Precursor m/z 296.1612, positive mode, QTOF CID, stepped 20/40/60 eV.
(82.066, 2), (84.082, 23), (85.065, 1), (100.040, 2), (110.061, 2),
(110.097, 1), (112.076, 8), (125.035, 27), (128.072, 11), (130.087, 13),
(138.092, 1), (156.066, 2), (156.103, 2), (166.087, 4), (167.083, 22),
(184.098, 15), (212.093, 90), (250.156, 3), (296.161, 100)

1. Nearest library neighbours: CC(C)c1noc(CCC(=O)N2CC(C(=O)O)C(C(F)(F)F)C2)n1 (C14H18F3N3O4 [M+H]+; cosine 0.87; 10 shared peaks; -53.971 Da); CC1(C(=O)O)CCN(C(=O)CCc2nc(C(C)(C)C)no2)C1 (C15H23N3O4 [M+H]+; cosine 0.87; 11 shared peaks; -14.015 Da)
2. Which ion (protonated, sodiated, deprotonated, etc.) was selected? [M+H]+
3. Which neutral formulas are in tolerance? C11H22FN3O5 (-1.4 ppm), C15H17N7 (-2.1 ppm), C14H21N3O4 (+2.4 ppm), C17H20F3N (-2.9 ppm), C8H22N7O3P (+5.9 ppm); 20 CHNOPSFCl formulas within 10 ppm
4. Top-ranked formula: C14H21N3O4
5. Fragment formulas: 184.098 C9H14NO3+, 167.083 C8H11N2O2+, 130.087 C6H12NO2+, 125.035 C5H5N2O2+, 84.082 C5H10N+
6. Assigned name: 3-methyl-1-{3-[3-(propan-2-yl)-1,2,4-oxadiazol-5-yl]propanoyl}pyrrolidine-3-carboxylic acid
7. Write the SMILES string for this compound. CC(C)c1noc(CCC(=O)N2CCC(C)(C(=O)O)C2)n1
